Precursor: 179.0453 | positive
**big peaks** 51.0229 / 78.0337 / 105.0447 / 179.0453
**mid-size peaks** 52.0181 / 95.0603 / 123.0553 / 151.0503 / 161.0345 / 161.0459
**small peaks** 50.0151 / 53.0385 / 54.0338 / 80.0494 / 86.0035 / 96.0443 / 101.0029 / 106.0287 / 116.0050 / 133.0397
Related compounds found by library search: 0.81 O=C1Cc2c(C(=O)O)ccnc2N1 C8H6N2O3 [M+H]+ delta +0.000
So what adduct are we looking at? [M+H]+
Elemental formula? C8H6N2O3
Which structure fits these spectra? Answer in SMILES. [nH]1c(=O)[nH]c2cccc(C(=O)O)c12
Instrument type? Orbitrap ID-X, MSn scans merged into one pseudo-MS2
Collision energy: NCE 20/40/45/60 merged
